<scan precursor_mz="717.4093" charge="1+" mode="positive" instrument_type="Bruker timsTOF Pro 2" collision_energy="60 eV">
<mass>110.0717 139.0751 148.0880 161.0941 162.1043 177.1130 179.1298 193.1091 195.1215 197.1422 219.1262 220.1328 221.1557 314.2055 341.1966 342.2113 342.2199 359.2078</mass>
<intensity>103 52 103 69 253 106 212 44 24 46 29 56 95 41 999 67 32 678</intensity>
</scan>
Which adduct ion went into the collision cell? [2M+H]+. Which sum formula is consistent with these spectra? C19H26N4O3. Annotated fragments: 359.2078 C19H27N4O3+, 341.1966 C19H25N4O2+, 220.1328 C13H18NO2+, 179.1298 C9H15N4+, 177.1130 C9H13N4+, 162.1043 C9H12N3+, 148.0880 C8H10N3+, 110.0717 C5H8N3+. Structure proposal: Cc1cccc(C)c1OCC(=O)NCC1CC(c2nncn2C)CC1O.
